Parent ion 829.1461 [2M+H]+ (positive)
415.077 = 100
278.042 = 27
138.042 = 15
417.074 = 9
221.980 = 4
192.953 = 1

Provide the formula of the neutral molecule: C15H16ClFN6O3S. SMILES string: CC(C)CC(NS(=O)(=O)c1ccc(F)c(Cl)c1)c1nc(-c2nnc[nH]2)no1. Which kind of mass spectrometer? Bruker timsTOF Pro 2. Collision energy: 40 eV. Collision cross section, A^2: 272.2.
